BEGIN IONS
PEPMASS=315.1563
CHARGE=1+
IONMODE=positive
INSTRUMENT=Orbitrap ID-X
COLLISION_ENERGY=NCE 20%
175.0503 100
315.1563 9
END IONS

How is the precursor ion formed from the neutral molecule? [M+H]+
Formulas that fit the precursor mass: C15H18N6O2 (-0.3 ppm), C12H27FN2O2S2 (-2.5 ppm), C20H20F2O (+2.6 ppm), C10H21F3N6S (-3.3 ppm), C12H24F2N2O3S (+4.6 ppm); 20 CHNOPSFCl formulas within 5 ppm
Empirical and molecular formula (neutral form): C15H18N6O2
Major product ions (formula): 175.0503 C9H7N2O2+
Single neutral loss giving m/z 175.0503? C6H12N4
Predicted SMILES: c1(=O)[nH]c2ccc(C(=O)NCc3nc(C(C)C)n[nH]3)cc2n1C
